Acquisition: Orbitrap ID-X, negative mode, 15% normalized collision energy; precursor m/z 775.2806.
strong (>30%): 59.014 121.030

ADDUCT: [M+HCOO]-
NEUTRAL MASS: 730.2837
FORMULA: C37H46O15
PRECURSOR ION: C38H47O17-
FRAGMENTS: 121.030 C7H5O2-; 59.014 C2H3O2-
DIAGNOSTIC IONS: 59.014 = acetate or sugar cross-ring ion
RDBE: 15
NP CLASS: Terpenoids / Diterpenoids / Jatrophane diterpenoids
GROUPS: ester, ketone, alcohol, benzene ring
SMILES: c1(C(=O)OC2C(OC(C)=O)C(=C)C(OC(C)=O)C3C(OC(C)=O)C(C)CC3(OC(C)=O)C3(O)OC(C(=O)C3C)C(C)(C)C2OC(C)=O)ccccc1
NAME: Kansuinin A
REPORTED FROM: Euphorbia kansui
